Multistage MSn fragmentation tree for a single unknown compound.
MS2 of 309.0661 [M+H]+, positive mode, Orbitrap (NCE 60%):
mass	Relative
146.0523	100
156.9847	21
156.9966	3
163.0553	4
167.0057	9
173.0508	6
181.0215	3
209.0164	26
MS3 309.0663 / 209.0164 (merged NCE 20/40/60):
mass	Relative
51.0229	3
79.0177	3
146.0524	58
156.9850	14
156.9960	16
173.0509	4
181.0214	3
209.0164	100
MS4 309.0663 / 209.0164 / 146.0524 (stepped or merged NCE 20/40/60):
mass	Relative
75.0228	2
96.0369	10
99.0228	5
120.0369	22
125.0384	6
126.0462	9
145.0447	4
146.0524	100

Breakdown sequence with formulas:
C12H11ClFN6O+, minus CH4N6 gives C11H7ClFO+, minus CClO gives C10H7F+
{"formula": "C12H10ClFN6O", "smiles": "Nc1nnnn1NCc1ccc(-c2ccc(F)c(Cl)c2)o1"}
